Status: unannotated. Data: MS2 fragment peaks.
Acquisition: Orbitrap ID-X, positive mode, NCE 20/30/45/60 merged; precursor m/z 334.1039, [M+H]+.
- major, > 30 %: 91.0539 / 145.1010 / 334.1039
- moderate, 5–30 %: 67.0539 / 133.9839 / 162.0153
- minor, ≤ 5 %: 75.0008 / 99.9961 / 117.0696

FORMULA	C16H19N3OS2
SMILES	O=C(Nc1nnc(SCC)s1)C1(c2ccccc2)CCCC1
